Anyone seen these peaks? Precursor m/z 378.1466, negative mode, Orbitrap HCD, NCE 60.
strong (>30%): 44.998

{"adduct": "[M+HCOO]-", "formula": "C17H20FN3O3", "fragments": "44.998 CHO2-", "rdbe": "9", "class": "Quinolines and derivatives / Quinoline carboxylic acids", "smiles": "C1CN(c2cc3c(cc2F)c(=O)c(C(=O)O)cn3CC)CCN1C", "name": "Pefloxacin"}
